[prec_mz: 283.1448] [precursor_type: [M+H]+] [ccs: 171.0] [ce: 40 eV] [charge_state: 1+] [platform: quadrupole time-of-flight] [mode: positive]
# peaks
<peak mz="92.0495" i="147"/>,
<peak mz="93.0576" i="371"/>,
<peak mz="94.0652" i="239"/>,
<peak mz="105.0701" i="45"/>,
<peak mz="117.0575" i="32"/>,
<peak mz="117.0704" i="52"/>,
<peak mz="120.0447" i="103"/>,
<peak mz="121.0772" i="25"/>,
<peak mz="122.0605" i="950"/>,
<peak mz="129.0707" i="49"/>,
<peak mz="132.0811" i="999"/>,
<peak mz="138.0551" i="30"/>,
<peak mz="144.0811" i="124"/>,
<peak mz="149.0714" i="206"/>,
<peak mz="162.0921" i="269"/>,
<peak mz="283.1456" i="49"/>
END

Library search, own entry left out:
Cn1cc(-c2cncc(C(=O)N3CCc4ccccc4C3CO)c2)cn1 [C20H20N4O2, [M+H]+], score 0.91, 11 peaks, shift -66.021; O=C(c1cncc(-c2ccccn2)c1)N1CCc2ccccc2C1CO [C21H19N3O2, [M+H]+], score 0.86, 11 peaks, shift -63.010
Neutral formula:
C17H18N2O2
Fragment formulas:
162.0921 C10H12NO+, 132.0811 C9H10N+, 122.0605 C7H8NO+, 94.0652 C6H8N+, 93.0576 C6H7N+
Predicted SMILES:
Cc1cncc(C(=O)N2CCc3ccccc3C2CO)c1
